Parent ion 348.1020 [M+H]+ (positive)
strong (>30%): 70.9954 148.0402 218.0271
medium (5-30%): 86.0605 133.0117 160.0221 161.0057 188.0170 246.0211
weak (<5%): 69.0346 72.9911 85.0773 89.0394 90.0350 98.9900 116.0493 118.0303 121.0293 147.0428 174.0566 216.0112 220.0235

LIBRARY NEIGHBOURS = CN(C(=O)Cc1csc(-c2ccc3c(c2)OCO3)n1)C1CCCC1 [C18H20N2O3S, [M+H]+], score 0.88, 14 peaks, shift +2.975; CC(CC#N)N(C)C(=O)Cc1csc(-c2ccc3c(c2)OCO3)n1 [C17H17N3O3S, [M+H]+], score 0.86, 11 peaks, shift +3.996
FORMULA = C16H17N3O4S
GROUPS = amide, benzene ring, thiazole
SMILES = NC(=O)CCCNC(=O)Cc1csc(-c2ccc3c(c2)OCO3)n1
NAME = 4-{2-[2-(1,3-dioxaindan-5-yl)-1,3-thiazol-4-yl]acetamido}butanamide
INSTRUMENT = Bruker timsTOF Pro 2
COLLISION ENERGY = 60 eV
CCS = 182.4
